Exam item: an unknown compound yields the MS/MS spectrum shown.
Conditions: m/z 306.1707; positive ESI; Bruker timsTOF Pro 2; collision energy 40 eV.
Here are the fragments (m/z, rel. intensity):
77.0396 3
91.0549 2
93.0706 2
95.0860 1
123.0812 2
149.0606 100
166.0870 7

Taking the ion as [M+H]+, the neutral mass is 306.1707 - 1.0073 = 305.1634 Da.
Of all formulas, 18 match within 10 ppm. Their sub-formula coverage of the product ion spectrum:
C10H23N7O2S +0.1 ppm, 100%
C14H24FNO5 -1.4 ppm, 100%
C17H23NO4 +2.3 ppm, 100%
C10H20FN7O3 +7.4 ppm, 100%
Fragment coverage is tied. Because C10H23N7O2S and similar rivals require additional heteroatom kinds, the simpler C17H23NO4 is chosen (+2.3 ppm; RDBE 7).
MS2 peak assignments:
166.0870 C9H12NO2+, loss of C8H12O2
149.0606 C9H9O2+, loss of C8H15NO2
Solution: N-[(1R,3R)-3-hydroxy-7-oxaspiro[3.5]nonan-1-yl]-4,5,6,7-tetrahydro-2-benzofuran-1-carboxamide (C17H23NO4), SMILES O=C(NC1CC(O)C12CCOCC2)c1occ2c1CCCC2.
